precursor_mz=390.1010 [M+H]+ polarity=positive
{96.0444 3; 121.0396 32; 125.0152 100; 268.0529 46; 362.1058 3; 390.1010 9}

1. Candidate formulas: C15H15F4N5OS (+1.0 ppm), C22H16ClN3O2 (+1.6 ppm), C21H21Cl2NO2 (-3.1 ppm), C12H21F6NO2S2 (+5.0 ppm); 75 CHNOPSFCl formulas within 5 ppm
2. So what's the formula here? C22H16ClN3O2
3. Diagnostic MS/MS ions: 125.0152 = chlorobenzyl
4. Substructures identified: amide, ketone, benzene ring, pyridine, indole, aryl chloride
5. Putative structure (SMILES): c12ccccc1c(C(=O)C(=O)Nc1ccncc1)cn2Cc1ccc(Cl)cc1
6. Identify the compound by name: Indibulin
7. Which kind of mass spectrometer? Orbitrap ID-X
8. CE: stepped or merged NCE 20/30/60
